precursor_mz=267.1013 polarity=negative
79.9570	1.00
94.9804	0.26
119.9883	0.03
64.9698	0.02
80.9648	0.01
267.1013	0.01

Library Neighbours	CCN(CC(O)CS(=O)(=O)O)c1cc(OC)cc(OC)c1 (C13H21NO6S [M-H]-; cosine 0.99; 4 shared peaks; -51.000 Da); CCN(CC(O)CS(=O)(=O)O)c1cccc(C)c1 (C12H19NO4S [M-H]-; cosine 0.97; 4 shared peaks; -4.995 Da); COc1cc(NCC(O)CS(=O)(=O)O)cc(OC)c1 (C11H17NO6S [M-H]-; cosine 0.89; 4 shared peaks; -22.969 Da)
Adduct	[M-H]-
Neutral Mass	268.1093
Formula	C9H20N2O5S
Diagnostic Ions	79.9570 = SO3 radical anion
Name	HEPPSO
Smiles	O=S(=O)(O)CC(O)CN1CCN(CCO)CC1
Instrument	Orbitrap ID-X
Collision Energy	NCE 60
